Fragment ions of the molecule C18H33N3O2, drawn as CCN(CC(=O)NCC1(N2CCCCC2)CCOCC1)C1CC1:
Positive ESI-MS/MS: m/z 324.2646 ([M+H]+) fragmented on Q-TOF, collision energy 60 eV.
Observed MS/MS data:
INTENSE, above 30% of base peak: m/z 86.097 98.097
MODERATE, 5-30%: m/z 70.066
FAINT, below 5%: m/z 96.081
